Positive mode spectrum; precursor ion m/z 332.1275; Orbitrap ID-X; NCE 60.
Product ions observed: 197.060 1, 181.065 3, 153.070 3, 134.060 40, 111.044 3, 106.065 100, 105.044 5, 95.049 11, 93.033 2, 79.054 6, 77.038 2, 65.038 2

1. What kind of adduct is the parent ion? [M+H]+
2. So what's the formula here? C21H17NO3
3. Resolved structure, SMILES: CN(C(=O)c1ccccc1-c1ccccc1C(=O)O)c1ccccc1
